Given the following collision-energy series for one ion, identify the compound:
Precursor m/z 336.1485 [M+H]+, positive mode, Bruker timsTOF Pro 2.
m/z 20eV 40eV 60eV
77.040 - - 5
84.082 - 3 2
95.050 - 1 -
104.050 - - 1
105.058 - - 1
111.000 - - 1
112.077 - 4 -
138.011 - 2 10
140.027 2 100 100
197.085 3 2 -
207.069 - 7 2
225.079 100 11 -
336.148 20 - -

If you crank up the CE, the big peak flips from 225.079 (C11H14ClN2O+) to 140.027 (C7H7ClN+).
- What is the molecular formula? C17H22ClN3O2
- Tentative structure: CN(C(=O)C1CCCC1N)C1CCN(c2ccccc2Cl)C1=O
- Chemical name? 2-amino-N-[1-(2-chlorophenyl)-2-oxopyrrolidin-3-yl]-N-methylcyclopentane-1-carboxamide
